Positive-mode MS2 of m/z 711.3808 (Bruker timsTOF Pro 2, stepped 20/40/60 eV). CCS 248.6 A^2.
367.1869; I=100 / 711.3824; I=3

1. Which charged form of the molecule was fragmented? [2M+Na]+
2. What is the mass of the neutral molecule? 344.1961
3. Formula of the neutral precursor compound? C17H24N6O2
